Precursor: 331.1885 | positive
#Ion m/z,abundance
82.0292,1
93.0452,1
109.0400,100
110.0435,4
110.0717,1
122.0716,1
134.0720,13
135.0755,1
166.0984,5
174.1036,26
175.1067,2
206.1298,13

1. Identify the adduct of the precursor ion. [M+H]+
2. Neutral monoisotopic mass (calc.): 330.1804
3. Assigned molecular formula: C16H22N6O2
4. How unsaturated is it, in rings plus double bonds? 9
5. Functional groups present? amide, methoxy, pyrrolidine, pyrazole, pyrimidine
6. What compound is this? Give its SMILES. COC1CC(CNC(=O)c2cnn(C)c2)N(c2cc(C)ncn2)C1
7. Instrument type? Bruker timsTOF Pro 2
8. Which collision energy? 40 eV
9. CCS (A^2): 180.0
